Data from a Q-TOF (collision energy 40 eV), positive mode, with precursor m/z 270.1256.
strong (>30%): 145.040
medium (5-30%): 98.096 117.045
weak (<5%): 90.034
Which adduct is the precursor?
[M+H-NH3]+
Exact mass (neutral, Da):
286.1430
State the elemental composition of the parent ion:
C15H16N3O2+
Main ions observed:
145.040 C8H5N2O+, 117.045 C7H5N2+, 98.096 C6H12N+
State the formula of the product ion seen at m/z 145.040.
C8H5N2O+
Neutral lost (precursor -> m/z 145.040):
C7H11NO
Proposed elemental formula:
C15H18N4O2
What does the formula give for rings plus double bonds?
9
Groups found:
amide; pyridine; piperidine
Canonical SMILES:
CC1CCN(C(=O)c2cc3cccnc3[nH]2)C(C(N)=O)C1
